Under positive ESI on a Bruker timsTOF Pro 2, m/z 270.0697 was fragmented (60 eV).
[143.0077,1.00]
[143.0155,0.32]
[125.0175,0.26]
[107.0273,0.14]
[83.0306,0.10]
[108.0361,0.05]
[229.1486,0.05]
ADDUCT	[M+H-H2O]+
NEUTRAL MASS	287.0724
FORMULA	C13H15ClFNO3
SMILES	CC(C)(CNC(=O)Cc1c(F)cccc1Cl)C(=O)O
